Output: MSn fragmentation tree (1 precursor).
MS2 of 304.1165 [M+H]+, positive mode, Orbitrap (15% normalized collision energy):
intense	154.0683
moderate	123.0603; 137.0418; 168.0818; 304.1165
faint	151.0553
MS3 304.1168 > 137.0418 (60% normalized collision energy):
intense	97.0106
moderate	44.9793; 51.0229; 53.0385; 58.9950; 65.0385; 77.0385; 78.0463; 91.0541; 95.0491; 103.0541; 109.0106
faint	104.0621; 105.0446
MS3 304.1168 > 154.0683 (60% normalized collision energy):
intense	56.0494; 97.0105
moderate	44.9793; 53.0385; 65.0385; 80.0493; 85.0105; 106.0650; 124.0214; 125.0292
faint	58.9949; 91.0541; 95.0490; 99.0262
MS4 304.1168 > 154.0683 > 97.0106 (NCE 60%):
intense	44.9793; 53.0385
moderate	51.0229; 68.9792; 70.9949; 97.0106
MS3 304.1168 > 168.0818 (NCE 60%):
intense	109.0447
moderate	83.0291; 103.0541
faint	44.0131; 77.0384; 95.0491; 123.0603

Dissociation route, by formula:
C17H19FNOS+ -(C9H10FNO)-> C8H9S+
C17H19FNOS+ -(C9H7FO)-> C8H12NS+ -(C3H7N)-> C5H5S+
C17H19FNOS+ -(C8H8S)-> C9H11FNO+
State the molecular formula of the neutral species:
C17H18FNOS
Which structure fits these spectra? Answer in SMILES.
O=C(CCc1ccccc1F)NCC1(c2ccsc2)CC1
